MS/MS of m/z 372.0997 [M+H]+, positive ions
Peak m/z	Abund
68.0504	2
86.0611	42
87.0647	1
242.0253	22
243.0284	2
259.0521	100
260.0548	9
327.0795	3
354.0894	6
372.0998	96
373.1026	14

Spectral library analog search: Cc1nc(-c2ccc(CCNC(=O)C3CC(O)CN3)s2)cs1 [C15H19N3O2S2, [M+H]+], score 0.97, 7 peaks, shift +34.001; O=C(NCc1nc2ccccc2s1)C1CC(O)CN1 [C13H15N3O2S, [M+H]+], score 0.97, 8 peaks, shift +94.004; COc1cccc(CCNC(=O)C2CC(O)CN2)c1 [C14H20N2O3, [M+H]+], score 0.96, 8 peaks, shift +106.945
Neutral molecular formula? C16H16F3N3O2S
Give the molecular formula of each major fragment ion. 354.0894 C16H15F3N3OS+, 259.0521 C11H10F3N2S+, 242.0253 C11H7F3NS+, 86.0611 C4H8NO+
What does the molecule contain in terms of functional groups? amide, alcohol, secondary amine, benzene ring, pyrrolidine, thiazole, trifluoromethyl
What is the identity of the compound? 4-hydroxy-N-({2-[4-(trifluoromethyl)phenyl]-1,3-thiazol-4-yl}methyl)pyrrolidine-2-carboxamide
Structure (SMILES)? O=C(NCc1csc(-c2ccc(C(F)(F)F)cc2)n1)C1CC(O)CN1
Instrument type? Bruker timsTOF Pro 2
CE: 20 eV
CCS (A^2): 182.8
